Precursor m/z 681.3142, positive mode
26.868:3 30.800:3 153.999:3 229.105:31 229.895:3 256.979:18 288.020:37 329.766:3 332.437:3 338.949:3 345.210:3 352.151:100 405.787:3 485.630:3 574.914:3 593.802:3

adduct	[2M+Na]+
formula	C19H23NO4
instrument	Bruker timsTOF Pro 2
collision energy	60 eV
ccs	239.9
